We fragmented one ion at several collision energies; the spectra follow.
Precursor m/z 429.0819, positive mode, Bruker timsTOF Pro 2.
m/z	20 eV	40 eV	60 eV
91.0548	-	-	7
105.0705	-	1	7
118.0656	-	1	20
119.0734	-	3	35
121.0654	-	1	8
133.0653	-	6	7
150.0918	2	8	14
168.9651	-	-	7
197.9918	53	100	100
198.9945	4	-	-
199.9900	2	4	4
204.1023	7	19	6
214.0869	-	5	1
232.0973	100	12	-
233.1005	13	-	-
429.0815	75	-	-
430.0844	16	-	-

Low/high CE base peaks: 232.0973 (C13H14NO3+) / 197.9918 (C8H9BrN+).
ADDUCT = [M+H]+
FORMULA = C21H21BrN2O3
SMILES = Cc1cc(N2CC(C(=O)N3CCc4ccc(O)cc4C3)CC2=O)ccc1Br
NAME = 1-(4-bromo-3-methylphenyl)-4-(7-hydroxy-1,2,3,4-tetrahydroisoquinoline-2-carbonyl)pyrrolidin-2-one
